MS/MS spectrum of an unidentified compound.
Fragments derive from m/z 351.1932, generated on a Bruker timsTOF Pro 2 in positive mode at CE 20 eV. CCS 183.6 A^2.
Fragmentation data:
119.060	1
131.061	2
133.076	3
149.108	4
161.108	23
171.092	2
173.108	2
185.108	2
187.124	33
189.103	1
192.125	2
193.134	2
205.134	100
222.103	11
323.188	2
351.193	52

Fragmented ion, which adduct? [M+H]+. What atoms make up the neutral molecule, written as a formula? C19H22N6O. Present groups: alcohol; aniline nitrogen; benzene ring; piperidine. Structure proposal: OC1CCN(c2ccccc2NCc2nnnn2-c2ccccc2)CC1.
